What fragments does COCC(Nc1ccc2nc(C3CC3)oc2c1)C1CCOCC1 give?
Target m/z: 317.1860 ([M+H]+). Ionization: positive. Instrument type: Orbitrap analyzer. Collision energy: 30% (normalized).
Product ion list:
{"msms": [[43.0178, 9.9, "C2H3O+"], [55.0542, 26.2, "C4H7+"], [67.0541, 49.5, "C5H7+"], [79.0541, 4.8, "C6H7+"], [81.0698, 49.5, "C6H9+"], [83.0490, 23.6, "C5H7O+"], [83.0854, 15.7, "C6H11+"], [91.0541, 8.9, "C7H7+"], [93.0698, 67.1, "C7H9+"], [95.0854, 7.5, "C7H11+"], [111.0804, 75.4, "C7H11O+"], [113.0960, 5.1, "C7H13O+"], [143.1066, 13.2, "C8H15O2+"], [174.0788, 10.1, "C10H10N2O+"], [175.0867, 100.0, "C10H11N2O+"], [187.0867, 82.0, "C11H11N2O+"], [199.0867, 4.5, "C12H11N2O+"], [213.1027, 4.6, "C13H13N2O+"], [285.1601, 51.1, "C17H21N2O2+"], [317.1861, 27.0, "C18H25N2O3+"]]}
